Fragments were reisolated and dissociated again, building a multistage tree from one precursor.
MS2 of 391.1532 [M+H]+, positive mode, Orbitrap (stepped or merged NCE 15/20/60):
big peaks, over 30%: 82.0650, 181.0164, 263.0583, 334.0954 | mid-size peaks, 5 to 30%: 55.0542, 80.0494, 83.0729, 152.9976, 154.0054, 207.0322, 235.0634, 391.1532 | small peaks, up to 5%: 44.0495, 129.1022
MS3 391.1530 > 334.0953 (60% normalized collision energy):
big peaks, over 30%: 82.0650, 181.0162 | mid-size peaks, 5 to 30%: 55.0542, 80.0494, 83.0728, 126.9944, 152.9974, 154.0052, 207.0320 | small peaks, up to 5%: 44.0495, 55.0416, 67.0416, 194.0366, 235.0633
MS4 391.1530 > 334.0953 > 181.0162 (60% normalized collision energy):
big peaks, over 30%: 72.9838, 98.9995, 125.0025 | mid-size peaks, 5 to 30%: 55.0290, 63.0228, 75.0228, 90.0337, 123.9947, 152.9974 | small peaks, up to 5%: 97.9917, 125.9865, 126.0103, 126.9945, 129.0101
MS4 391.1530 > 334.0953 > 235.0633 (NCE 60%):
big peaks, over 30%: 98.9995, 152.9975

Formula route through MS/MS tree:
C19H24ClN4O3+ -(C3H7N)-> C16H17ClN3O3+ -(C8H11NO2)-> C8H6ClN2O+
C19H24ClN4O3+ -(C3H7N)-> C16H17ClN3O3+ -(C4H5NO2)-> C12H12ClN2O+
What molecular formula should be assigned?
C19H23ClN4O3
Structure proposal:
CN(CC(=O)NC1CC1)C(=O)C1CCN(c2noc3ccc(Cl)cc23)CC1
